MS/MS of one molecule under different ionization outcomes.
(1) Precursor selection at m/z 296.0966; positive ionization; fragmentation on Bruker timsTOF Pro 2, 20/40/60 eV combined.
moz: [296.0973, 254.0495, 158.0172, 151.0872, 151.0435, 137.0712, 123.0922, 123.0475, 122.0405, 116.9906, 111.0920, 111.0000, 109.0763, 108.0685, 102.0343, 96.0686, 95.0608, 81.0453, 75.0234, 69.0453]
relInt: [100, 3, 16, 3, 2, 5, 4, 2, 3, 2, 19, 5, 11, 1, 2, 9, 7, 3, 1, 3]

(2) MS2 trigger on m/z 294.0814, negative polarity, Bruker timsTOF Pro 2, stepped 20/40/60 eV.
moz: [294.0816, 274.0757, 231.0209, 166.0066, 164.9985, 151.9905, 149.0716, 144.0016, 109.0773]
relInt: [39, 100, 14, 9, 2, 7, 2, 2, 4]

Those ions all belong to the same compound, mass 295.0893 from 296.0966 as [M+H]+; 295.0887 from 294.0814 as [M-H]-.
What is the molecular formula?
C14H15ClFN3O
Major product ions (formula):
from the [M-H]- precursor, 274.0757 C14H13ClN3O-; 231.0209 C11H6ClN3O-; 166.0066 C8H5ClNO-; 151.9905 C7H3ClNO-; 109.0773 C6H9N2-
Report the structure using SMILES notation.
c1(F)ccc(Cl)cc1NC(=O)Cn1ccnc1C(C)C
